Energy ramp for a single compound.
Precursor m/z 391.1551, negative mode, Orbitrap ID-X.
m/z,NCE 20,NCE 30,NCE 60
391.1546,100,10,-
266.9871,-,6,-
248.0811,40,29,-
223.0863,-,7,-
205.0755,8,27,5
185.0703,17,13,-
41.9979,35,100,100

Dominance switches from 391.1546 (C25H19N4O-) to 41.9979 (CNO-) across the collision energy range.
1. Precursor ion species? [M-H]-
2. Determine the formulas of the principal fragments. 248.0811 C15H10N3O-, 205.0755 C14H9N2-, 185.0703 C11H9N2O-, 41.9979 CNO-
3. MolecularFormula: C25H20N4O
4. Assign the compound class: Quinoline carboxamides
5. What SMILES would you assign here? O=C(NCCc1c[nH]c2ccccc12)c1cc(-c2ccccn2)nc2ccccc12
